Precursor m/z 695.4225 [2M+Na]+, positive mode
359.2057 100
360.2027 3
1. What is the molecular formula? C17H28N4O3
2. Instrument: Bruker timsTOF Pro 2
3. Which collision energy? 20 eV
4. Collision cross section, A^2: 270.9
